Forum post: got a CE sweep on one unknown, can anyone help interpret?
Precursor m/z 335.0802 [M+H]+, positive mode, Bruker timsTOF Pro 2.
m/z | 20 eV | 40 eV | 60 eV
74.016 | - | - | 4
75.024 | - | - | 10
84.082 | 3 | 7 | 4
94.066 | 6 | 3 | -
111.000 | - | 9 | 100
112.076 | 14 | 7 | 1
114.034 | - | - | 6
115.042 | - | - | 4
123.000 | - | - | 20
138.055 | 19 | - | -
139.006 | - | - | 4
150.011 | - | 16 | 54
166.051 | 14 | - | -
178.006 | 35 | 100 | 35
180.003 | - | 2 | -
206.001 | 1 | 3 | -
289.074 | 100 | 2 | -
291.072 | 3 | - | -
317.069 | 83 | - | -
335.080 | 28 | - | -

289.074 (C15H14ClN2O2+) is most intense at low collision energy but is overtaken by 111.000 (C6H4Cl+) at high collision energy.
1. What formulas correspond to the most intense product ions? 317.069 C16H14ClN2O3+, 289.074 C15H14ClN2O2+, 178.006 C9H5ClNO+, 150.011 C8H5ClN+, 138.055 C7H8NO2+, 112.076 C6H10NO+, 111.000 C6H4Cl+
2. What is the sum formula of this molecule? C16H15ClN2O4
3. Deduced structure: O=C(O)C1CCCN(C(=O)c2cc(-c3cccc(Cl)c3)no2)C1
